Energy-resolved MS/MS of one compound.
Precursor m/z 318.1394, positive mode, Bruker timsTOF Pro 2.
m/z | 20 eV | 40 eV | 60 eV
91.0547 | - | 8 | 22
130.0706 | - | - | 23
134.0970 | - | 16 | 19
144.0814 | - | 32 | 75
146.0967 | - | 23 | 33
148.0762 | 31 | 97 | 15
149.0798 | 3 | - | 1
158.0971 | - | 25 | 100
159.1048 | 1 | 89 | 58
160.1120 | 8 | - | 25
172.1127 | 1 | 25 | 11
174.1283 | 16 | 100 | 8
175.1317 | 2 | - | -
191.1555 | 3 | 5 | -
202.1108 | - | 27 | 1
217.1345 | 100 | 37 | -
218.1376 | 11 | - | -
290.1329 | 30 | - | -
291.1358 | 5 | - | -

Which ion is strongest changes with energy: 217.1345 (C13H17N2O+) at the low end, 158.0971 (C11H12N+) at the high end.
Adduct	[M+H]+
Formula	C15H19N5OS
Smiles	c1cc(C2CCCN2C(=O)Nc2cnns2)cc(N(C)C)c1
